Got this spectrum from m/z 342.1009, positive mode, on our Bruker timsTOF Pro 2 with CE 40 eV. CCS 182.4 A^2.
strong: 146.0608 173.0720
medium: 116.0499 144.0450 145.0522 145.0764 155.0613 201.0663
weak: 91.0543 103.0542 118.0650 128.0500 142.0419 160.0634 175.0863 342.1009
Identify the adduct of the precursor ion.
[M+H]+
Possible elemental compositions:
C14H17FN3O4P (-1.3 ppm), C18H16ClN3O2 (+1.5 ppm), C11H19NO11 (-6.4 ppm), C14H20N3O3PS (-7.8 ppm), C12H21Cl2N3O4 (+8.0 ppm); 78 CHNOPSFCl formulas within 10 ppm
What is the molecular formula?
C18H16ClN3O2
Calculated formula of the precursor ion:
C18H17ClN3O2+
Peak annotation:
201.0663 C11H9N2O2+; 146.0608 C9H8NO+; 145.0764 C9H9N2+
Structural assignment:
Cc1ccc(NC(=O)Cc2nn(C)c(=O)c3ccccc23)cc1Cl
